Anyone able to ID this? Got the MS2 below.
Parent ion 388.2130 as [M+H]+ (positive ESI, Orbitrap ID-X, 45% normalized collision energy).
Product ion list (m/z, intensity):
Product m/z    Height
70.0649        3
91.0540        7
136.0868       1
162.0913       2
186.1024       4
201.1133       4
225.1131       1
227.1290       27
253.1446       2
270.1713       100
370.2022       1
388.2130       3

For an [M+H]+ ion, the uncharged species has mass 388.2130 - 1.0073 = 387.2057 Da.
27 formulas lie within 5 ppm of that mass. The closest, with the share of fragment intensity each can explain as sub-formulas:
C19H30FNO6 0.0 ppm, 94%
C23H25N5O -0.5 ppm, 100%
C17H30ClF4N3 -1.8 ppm, 91%
C20H34FNOS2 -2.2 ppm, 94%
C20H26FN5O2 -3.4 ppm, 100%
Coverage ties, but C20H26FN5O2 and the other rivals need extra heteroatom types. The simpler C23H25N5O is right (-0.5 ppm; RDBE 14).
Here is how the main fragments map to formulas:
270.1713 C15H20N5+, loss of C8H6O
227.1290 C13H15N4+, loss of C10H11NO
201.1133 C11H13N4+, loss of C12H13NO
186.1024 C11H12N3+, loss of C12H14N2O
91.0540 C7H7+, loss of C16H19N5O; benzyl/tropylium
Assigned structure Cc1ccc(Nc2ccc(N3CCN(C(=O)Cc4ccccc4)CC3)nn2)cc1; molecular formula C23H25N5O.
